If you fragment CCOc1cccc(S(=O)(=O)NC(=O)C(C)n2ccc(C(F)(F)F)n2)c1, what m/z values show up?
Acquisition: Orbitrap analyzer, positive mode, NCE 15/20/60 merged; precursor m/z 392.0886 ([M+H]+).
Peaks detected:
# ≤ 5 %
103.0538 [C8H7+] / 111.0438 / 92.0253 / 392.0886 [C15H17F3N3O4S+] / 123.0349 [C6H4FN2+]
# 5–30 %
65.0383 [C5H5+] / 91.0538 [C7H7+] / 143.0412 [C6H5F2N2+] / 121.0647 [C8H9O+] / 149.0707 / 228.0691 [C10H14NO3S+] / 105.0443 [C6H5N2+] / 161.0519 / 77.0382 [C6H5+]
# > 30 %
139.0752 / 185.0268 [C8H9O3S+] / 163.0476 [C6H6F3N2+] / 190.0587 [C7H7F3N3+] / 95.0487 [C6H7O+]
